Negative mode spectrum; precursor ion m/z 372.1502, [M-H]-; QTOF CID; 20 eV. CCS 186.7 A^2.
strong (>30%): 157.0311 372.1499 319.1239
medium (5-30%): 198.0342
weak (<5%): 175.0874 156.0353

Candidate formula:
C18H23N5O2S
Determine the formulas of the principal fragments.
319.1239 C15H19N4O2S-, 198.0342 C7H8N3O2S-
SMILES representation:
CCCn1c(O)nnc1SCC(=O)N(CCC#N)c1cc(C)cc(C)c1
